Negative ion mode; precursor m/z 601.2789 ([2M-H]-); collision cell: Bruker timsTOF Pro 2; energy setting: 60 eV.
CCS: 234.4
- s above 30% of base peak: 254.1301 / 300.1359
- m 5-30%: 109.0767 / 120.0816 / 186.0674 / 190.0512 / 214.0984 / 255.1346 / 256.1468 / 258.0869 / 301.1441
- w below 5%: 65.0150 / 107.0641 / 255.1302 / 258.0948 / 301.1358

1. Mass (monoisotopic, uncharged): 301.1426
2. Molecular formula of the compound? C16H19N3O3
3. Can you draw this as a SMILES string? CC(C)n1ccc(C(=O)Nc2cccc(CCC(=O)O)c2)n1
